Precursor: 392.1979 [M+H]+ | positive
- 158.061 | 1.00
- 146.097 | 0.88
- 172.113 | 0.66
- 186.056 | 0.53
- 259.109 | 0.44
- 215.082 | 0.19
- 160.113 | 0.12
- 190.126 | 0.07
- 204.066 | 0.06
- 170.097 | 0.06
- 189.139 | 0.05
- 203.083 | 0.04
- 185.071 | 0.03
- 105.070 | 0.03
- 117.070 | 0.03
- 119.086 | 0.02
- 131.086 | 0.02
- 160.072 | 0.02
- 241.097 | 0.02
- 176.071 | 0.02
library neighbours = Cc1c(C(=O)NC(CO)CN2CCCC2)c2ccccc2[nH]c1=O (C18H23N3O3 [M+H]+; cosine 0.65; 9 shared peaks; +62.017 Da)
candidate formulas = C11H28F2N7O4P (-0.6 ppm), C23H25N3O3 (+2.6 ppm), C16H22FN9O2 (+6.6 ppm), C21H24F3N3O (+8.9 ppm); 78 CHNOPSFCl formulas within 10 ppm
formula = C23H25N3O3
precursor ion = C23H26N3O3+
fragments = 259.109 C14H15N2O3+, 186.056 C11H8NO2+, 172.113 C12H14N+, 158.061 C10H8NO+, 146.097 C10H12N+
rdbe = 13
smiles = c12ccccc1CCN(CC(O)CNC(=O)c1ccc3cc(OC)ccc3n1)C2
instrument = Bruker timsTOF Pro 2
collision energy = 40 eV
ccs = 200.8
